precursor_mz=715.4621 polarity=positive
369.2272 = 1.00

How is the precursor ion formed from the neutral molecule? [2M+Na]+. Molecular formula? C19H30N4O2. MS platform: Bruker timsTOF Pro 2. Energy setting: 20/40/60 eV combined. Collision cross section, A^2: 270.8.
